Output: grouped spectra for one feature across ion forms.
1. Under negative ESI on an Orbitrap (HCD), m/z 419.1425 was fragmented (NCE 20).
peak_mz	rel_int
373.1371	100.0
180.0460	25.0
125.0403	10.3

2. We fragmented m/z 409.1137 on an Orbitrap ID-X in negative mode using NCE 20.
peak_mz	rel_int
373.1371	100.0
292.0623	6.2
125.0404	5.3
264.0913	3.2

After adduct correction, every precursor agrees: 374.1443 from 419.1425 as [M+HCOO]-, 374.1443 from 409.1137 as [M+Cl]-.
1. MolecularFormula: C20H20F2N2O3
2. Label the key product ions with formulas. from the [M+Cl]- precursor, 373.1371 C20H19F2N2O3-, 264.0913 C13H13FN2O3-, 125.0404 C7H6FO-
3. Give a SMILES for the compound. c1cc(F)ccc1CONC(=O)C1CCCN(C(=O)c2ccc(F)cc2)C1
